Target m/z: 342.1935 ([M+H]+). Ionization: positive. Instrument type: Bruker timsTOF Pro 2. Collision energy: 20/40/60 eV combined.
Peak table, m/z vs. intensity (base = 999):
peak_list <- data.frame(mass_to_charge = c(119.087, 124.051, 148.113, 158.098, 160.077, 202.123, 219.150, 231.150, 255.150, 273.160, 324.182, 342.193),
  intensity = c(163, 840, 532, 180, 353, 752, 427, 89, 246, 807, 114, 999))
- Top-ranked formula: C18H23N5O2
- Which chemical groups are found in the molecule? amide, lactam, benzene ring
- Structure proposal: Cc1cc(C)c(N2CCC(NC(=O)CCn3cncn3)C2=O)c(C)c1
- What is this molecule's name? N-[2-oxo-1-(2,4,6-trimethylphenyl)pyrrolidin-3-yl]-3-(1H-1,2,4-triazol-1-yl)propanamide
